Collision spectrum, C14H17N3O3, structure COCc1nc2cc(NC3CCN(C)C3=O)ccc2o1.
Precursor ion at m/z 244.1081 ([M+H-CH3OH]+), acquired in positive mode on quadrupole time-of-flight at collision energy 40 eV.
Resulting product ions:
dominant (over 30%) | 104.051 [C7H6N+] 105.044 [C6H5N2+] 117.057 [C8H7N+] 132.045 [C8H6NO+] 132.055 145.053 [C9H7NO+] 185.071 [C11H9N2O+]
intermediate (5 to 30%) | 118.029 [C7H4NO+] 155.060 [C10H7N2+] 172.065 [C10H8N2O+] 172.088 [C10H10N3+]
Collision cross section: 152.5
